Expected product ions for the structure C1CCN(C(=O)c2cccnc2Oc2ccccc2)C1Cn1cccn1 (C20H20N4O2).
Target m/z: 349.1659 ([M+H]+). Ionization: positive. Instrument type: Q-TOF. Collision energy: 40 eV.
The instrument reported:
strong (>30%): 198.056
medium (5-30%): 281.129 170.061
